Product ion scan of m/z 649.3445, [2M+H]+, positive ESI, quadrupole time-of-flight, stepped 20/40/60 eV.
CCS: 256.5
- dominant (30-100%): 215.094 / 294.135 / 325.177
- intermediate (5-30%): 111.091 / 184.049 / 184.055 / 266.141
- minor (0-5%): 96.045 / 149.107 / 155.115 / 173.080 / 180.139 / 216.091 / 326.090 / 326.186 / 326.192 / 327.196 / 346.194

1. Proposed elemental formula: C17H20N6O
2. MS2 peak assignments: 325.177 C17H21N6O+, 294.135 C16H16N5O+, 215.094 C11H11N4O+
3. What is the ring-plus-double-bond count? 11
4. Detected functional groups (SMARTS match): lactam, nitrile, pyridine, pyrazole
5. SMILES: Cc1nn(C)c(C)c1C1C(Nc2ccc(C#N)cn2)CC(=O)N1C
6. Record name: 6-{[(2S,3R)-1-methyl-5-oxo-2-(1,3,5-trimethyl-1H-pyrazol-4-yl)pyrrolidin-3-yl]amino}pyridine-3-carbonitrile
